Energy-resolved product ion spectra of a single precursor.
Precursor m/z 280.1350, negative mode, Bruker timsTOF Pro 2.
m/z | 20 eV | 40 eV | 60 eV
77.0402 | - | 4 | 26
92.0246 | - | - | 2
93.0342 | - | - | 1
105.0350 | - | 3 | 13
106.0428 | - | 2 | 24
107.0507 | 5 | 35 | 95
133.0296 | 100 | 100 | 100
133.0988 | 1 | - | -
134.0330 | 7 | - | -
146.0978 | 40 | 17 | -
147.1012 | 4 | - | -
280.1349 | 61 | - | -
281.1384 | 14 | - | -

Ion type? [M-H]-
Peak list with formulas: 146.0978 C10H12N-, 133.0296 C8H5O2-, 107.0507 C7H7O-, 106.0428 C7H6O-, 105.0350 C7H5O-, 77.0402 C6H5-
What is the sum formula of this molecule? C18H19NO2
In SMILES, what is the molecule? O=C(Cc1ccccc1O)Nc1cccc2c1CCCC2
